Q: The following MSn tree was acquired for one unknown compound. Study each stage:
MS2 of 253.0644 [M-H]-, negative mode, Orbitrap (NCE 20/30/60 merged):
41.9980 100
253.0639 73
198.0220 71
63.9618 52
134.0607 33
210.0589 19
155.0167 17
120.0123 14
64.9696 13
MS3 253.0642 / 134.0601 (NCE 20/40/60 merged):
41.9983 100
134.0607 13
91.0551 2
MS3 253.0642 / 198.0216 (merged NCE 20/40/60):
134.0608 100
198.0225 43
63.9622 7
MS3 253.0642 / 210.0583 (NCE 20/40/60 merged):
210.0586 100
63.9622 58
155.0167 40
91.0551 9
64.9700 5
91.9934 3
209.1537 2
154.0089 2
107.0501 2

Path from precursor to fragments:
C11H13N2O3S-, minus C3H5NO2S gives C8H8NO-
C11H13N2O3S-, minus C3H5N gives C8H8NO3S-
C11H13N2O3S-, minus CHNO gives C10H12NO2S-
1. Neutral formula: C11H14N2O3S
2. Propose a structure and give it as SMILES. Cc1ccc(S(=O)(=O)NC2CC2)cc1C(N)=O
